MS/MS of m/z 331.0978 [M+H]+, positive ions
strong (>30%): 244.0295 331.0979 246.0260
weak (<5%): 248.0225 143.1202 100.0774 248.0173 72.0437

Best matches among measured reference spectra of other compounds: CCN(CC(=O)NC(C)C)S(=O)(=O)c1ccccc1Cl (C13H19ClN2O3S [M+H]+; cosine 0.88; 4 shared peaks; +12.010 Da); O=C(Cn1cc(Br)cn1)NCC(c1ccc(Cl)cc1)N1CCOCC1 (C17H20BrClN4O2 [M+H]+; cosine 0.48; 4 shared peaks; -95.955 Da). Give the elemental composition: C15H20Cl2N2O2. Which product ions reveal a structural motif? 100.0774 = methylene-morpholinium. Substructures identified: amide, tertiary amine, benzene ring, morpholine, aryl chloride. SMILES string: CN(C)C(=O)CCN1CCOC(c2ccc(Cl)c(Cl)c2)C1. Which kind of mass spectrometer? Bruker timsTOF Pro 2. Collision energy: 20 eV. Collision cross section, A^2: 172.2.
